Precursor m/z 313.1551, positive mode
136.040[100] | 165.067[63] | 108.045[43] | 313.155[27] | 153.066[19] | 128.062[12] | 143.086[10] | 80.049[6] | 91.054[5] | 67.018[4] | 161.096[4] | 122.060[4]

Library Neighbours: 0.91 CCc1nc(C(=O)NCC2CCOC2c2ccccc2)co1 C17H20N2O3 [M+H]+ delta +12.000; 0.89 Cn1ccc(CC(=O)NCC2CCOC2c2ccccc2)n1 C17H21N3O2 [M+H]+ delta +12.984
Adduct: [M+H]+
Candidate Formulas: C18H20N2O3 (+1.4 ppm), C16H22F2N2S (+2.1 ppm), C13H29ClN2S2 (+5.6 ppm); 37 CHNOPSFCl formulas within 10 ppm
Formula: C18H20N2O3
Fragments: 165.067 C8H9N2O2+; 153.066 C7H9N2O2+; 136.040 C7H6NO2+; 128.062 C10H8+; 108.045 C6H6NO+
Groups: amide, benzene ring, pyridine
Smiles: c1(C2OCCC2CNC(=O)c2cc(C)nc(O)c2)ccccc1
Instrument: Bruker timsTOF Pro 2
Collision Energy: 20/40/60 eV combined
Ccs: 172.6
